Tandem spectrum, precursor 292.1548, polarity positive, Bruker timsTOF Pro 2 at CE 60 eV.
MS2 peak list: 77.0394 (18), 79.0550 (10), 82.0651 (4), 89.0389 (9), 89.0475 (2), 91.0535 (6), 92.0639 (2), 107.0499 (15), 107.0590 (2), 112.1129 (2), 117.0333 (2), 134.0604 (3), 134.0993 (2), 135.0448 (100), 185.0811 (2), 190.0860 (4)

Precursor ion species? [M+H]+. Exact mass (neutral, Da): 291.1471. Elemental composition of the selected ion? C16H22NO4+. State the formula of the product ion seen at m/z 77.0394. C6H5+. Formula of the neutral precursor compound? C16H21NO4. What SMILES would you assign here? CCN(C(=O)Cc1cccc(C(=O)O)c1)C1CCCOC1. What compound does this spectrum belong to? 3-{[ethyl(oxan-3-yl)carbamoyl]methyl}benzoic acid.
